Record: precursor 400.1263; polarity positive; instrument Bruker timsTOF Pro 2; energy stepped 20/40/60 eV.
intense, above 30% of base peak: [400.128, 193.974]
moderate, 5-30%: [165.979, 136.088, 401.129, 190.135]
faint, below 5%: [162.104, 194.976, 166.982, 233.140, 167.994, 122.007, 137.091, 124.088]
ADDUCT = [M+H]+
CANDIDATE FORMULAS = C19H21N5OS2 (+0.7 ppm), C16H25ClF2NO4P (+3.1 ppm), C15H27Cl2F4NS (+3.2 ppm), C20H21ClF3NO2 (-5.7 ppm), C15H18F5N3O4 (-6.8 ppm); 153 CHNOPSFCl formulas within 10 ppm
FORMULA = C19H21N5OS2
NAME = N-[1-(6-ethylpyrimidin-4-yl)piperidin-4-yl]-2-(thiophen-3-yl)-1,3-thiazole-5-carboxamide
SMILES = CCc1cc(N2CCC(NC(=O)c3cnc(-c4ccsc4)s3)CC2)ncn1
